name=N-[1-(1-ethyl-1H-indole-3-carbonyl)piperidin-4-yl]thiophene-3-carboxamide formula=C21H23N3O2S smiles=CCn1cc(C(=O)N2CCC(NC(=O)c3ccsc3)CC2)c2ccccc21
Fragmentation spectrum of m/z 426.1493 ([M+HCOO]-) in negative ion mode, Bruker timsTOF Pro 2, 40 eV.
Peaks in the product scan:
82.9951 100 C4H3S-
180.0492 6 C9H10NOS-
181.0537 4
187.0879 11 C11H11N2O-
240.1157 7 C14H14N3O-
268.1081 3 C15H14N3O2-
296.1412 43 C17H18N3O2-
380.1422 90 C21H22N3O2S-
